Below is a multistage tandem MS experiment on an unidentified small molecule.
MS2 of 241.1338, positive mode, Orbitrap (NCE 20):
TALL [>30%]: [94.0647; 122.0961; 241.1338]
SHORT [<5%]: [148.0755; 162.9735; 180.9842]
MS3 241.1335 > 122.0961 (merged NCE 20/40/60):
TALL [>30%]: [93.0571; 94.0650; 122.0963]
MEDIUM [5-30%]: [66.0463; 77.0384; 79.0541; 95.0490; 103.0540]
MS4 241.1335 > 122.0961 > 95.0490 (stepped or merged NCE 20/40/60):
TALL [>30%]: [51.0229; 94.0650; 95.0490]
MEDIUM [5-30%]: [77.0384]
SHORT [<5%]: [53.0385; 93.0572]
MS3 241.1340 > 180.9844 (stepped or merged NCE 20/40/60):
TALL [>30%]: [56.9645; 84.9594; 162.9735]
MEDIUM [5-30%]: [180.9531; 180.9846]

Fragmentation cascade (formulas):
C15H17N2O+ -(C7H5NO)-> C8H12N+
Adduct	[M+H]+
Formula	C15H16N2O
Class	Benzene and substituted derivatives / N-phenylureas
Name	INH14
Smiles	CCc1ccc(NC(=O)Nc2ccccc2)cc1
